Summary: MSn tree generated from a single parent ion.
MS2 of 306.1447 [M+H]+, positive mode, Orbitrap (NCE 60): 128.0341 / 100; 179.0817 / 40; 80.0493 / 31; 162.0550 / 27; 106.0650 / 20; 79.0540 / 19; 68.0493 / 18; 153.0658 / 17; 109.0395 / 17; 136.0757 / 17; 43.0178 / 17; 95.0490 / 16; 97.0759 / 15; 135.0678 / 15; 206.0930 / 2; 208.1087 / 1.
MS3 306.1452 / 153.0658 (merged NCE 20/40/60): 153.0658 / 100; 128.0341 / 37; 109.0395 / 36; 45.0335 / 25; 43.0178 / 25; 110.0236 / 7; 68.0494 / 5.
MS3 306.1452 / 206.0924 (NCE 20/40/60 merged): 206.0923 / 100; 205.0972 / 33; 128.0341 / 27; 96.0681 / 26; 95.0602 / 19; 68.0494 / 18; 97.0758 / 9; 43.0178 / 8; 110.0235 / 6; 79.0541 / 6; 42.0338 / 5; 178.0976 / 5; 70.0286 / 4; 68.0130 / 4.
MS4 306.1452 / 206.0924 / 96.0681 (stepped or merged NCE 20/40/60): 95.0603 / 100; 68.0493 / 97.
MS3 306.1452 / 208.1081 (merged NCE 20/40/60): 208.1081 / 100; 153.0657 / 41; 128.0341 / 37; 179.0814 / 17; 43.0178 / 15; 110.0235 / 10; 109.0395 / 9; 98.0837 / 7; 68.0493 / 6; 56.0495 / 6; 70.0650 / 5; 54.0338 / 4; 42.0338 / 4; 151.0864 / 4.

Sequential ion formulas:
C15H20N3O4+, minus C8H11NO2 gives C7H9N2O2+
C15H20N3O4+, minus C5H8O2 gives C10H12N3O2+, minus C5H4NO2 gives C5H8N2+
C15H20N3O4+, minus C5H6O2 gives C10H14N3O2+
MolecularFormula: C15H19N3O4
Predicted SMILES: C1CN(CC(O)c2ccco2)CCN1C(=O)c1cc(C)on1
